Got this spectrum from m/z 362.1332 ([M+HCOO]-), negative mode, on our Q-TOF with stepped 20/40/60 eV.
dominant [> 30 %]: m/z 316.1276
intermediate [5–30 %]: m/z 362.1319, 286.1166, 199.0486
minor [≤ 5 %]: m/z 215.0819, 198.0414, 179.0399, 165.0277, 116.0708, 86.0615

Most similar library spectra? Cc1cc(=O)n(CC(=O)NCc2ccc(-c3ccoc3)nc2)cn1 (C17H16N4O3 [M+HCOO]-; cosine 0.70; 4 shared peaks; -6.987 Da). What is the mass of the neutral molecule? 317.1351. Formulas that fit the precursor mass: C14H18F3N3O2 (-0.4 ppm), C17H20FN3S (-3.8 ppm), C14H24ClN3OS (+6.7 ppm), C16H19N3O4 (-8.1 ppm); 37 CHNOPSFCl formulas within 10 ppm. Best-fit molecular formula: C14H18F3N3O2. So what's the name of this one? 2-methyl-2-({[1-methyl-5-(trifluoromethyl)-1H-1,3-benzodiazol-2-yl]methyl}amino)propane-1,3-diol. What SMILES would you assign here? Cn1c(CNC(C)(CO)CO)nc2cc(C(F)(F)F)ccc21.
